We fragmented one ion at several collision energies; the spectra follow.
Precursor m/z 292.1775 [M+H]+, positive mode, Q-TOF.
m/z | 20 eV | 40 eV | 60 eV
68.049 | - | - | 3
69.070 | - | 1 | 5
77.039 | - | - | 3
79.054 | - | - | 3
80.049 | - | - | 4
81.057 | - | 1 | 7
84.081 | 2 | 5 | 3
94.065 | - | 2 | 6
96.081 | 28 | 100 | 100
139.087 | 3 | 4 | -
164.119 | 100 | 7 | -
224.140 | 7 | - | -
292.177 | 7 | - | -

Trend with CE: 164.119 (C9H14N3+) dominant early, 96.081 (C6H10N+) dominant late.
1. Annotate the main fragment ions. 164.119 C9H14N3+, 96.081 C6H10N+
2. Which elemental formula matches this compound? C14H21N5O2
3. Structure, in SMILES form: COCCc1noc(CN2CCCC2Cn2cccn2)n1
